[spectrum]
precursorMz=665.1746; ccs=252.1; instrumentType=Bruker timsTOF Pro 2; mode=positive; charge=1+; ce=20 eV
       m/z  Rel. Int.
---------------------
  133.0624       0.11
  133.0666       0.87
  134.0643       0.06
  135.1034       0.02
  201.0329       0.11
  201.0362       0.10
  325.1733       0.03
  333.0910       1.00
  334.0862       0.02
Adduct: [2M+H]+
Formula: C16H16N2O4S
Name: N-(3,4-dihydro-2H-1-benzopyran-4-yl)-4-sulfamoylbenzamide
Smiles: NS(=O)(=O)c1ccc(C(=O)NC2CCOc3ccccc32)cc1
